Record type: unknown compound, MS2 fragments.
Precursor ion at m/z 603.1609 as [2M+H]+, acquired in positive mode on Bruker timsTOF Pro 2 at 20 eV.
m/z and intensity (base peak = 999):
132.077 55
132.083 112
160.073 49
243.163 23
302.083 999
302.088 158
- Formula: C16H15NO3S
- What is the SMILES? Cc1ccc(C(=O)N2CCC(C(=O)O)c3ccccc32)s1
